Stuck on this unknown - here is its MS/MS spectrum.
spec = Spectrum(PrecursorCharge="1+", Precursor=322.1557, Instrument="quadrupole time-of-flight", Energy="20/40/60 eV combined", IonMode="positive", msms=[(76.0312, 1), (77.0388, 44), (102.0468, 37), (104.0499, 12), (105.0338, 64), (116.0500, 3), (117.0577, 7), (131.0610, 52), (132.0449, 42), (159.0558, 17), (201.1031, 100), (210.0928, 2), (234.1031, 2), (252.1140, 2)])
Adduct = [M+H]+
Precursor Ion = C19H20N3O2+
Fragments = 201.1031 C12H13N2O+, 131.0610 C8H7N2+, 105.0338 C7H5O+
Formula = C19H19N3O2
Rdbe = 12
Smiles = CCCc1nc(C(NC(=O)c2ccccc2)c2ccccc2)no1
